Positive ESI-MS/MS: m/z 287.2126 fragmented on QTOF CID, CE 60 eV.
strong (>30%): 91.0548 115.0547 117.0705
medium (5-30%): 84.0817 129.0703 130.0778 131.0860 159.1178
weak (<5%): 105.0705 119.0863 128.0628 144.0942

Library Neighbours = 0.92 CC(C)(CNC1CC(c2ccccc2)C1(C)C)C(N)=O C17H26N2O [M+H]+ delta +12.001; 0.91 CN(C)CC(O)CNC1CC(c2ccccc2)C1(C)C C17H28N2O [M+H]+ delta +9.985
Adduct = [M+H]+
Candidate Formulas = C18H26N2O (+2.8 ppm), C17H31ClO (-3.6 ppm), C8H24F2N8O (+4.2 ppm), C15H30N2OS (-8.9 ppm); 8 CHNOPSFCl formulas within 10 ppm
Formula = C18H26N2O
Diagnostic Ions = 91.0548 = benzyl/tropylium
Rdbe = 7
Smiles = CC(NC1CCCCNC1=O)c1ccc2c(c1)CCCC2
